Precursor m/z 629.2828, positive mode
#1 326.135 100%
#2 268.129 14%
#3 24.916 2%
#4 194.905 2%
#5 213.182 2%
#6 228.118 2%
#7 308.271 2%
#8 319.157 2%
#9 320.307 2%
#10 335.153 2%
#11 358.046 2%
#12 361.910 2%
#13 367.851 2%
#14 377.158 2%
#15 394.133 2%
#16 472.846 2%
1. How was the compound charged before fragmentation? [2M+Na]+
2. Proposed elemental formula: C17H21NO4
3. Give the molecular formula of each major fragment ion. 326.135 C17H21NNaO4+; 268.129 C15H19NNaO2+
4. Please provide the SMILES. O=C(NC1CCC=CCCC1)c1ccc(OCC(=O)O)cc1
5. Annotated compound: 2-{4-[(cyclooct-4-en-1-yl)carbamoyl]phenoxy}acetic acid
6. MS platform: Bruker timsTOF Pro 2
7. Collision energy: 60 eV
8. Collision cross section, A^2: 261.1
